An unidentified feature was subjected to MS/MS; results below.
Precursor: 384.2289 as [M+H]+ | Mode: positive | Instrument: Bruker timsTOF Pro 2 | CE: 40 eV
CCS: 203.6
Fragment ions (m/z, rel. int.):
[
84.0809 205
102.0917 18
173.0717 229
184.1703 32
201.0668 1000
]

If [M+H]+ is correct, the neutral compound is 384.2289 - 1.0073 = 383.2216 Da.
Within 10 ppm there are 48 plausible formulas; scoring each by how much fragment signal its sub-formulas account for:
C15H29N9OS +0.1 ppm, 100%
C19H30FN3O4 -1.1 ppm, 100%
C22H29N3O3 +1.9 ppm, 100%
Rather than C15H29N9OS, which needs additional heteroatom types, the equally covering C22H29N3O3 is selected (+1.9 ppm, RDBE 10).
So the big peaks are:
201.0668 C11H9N2O2+, loss of C11H21NO
184.1703 C11H22NO+, loss of C11H8N2O2
173.0717 C10H9N2O+, loss of C12H21NO2
84.0809 C5H10N+, loss of C17H20N2O3; tetrahydropyridinium (piperidine type)
Annotated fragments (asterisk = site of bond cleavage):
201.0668 *C(=O)CCc1nc2ccccc2c(=O)[nH]1
184.1703 *N1CCC(OC2CCCCC2)CC1
173.0717 *CCc1nc2ccccc2c(=O)[nH]1
84.0809 *C1CCN(*)CC1
The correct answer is 2-{3-[4-(cyclohexyloxy)piperidin-1-yl]-3-oxopropyl}-3,4-dihydroquinazolin-4-one, C22H29N3O3, SMILES O=C(CCc1nc2ccccc2c(=O)[nH]1)N1CCC(OC2CCCCC2)CC1.
